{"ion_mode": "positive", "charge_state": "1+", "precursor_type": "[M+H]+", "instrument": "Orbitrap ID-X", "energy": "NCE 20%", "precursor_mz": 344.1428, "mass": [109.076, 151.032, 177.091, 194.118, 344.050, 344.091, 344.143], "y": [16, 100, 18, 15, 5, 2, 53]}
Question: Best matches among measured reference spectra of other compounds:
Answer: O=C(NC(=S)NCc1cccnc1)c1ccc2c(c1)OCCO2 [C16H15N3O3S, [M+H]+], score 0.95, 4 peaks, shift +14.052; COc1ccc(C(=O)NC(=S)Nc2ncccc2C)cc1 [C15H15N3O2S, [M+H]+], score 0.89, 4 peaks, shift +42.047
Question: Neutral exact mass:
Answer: 343.1354
Question: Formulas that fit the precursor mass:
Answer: C9H23FN7O2PS (-0.1 ppm), C18H21N3O2S (+0.2 ppm), C10H17N9O5 (+0.8 ppm), C13H16F3N7O (-3.8 ppm), C9H22ClN7O5 (-4.6 ppm); 29 CHNOPSFCl formulas within 5 ppm
Question: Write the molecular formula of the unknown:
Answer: C18H21N3O2S
Question: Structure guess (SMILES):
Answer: CC(C)COc1ccc(C(=O)NC(=S)NCc2cccnc2)cc1
